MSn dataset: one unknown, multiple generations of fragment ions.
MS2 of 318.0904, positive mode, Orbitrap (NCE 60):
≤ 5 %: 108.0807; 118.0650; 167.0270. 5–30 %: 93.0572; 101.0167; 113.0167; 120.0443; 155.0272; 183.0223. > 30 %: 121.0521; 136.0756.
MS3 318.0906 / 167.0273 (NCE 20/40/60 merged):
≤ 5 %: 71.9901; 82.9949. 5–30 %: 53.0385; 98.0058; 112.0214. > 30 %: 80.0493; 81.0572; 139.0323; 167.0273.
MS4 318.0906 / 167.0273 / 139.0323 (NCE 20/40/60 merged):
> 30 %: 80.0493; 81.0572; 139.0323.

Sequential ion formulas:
C15H16N3O3S+, minus C8H9NO2 gives C7H7N2OS+, minus CO gives C6H7N2S+
Adduct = [M+H]+
Formula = C15H15N3O3S
Smiles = COc1ccccc1N1CC(C(=O)Nc2nccs2)CC1=O
